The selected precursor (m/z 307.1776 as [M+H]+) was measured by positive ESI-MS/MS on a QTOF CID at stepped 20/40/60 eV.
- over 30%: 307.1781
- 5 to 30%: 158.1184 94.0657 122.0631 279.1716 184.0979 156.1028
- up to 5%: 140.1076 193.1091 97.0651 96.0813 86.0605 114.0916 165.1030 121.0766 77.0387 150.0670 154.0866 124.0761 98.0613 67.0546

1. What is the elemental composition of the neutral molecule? C15H22N4O3
2. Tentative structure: O=C(C1CCCc2[nH]nnc21)N1CCOCC1C1CCCO1
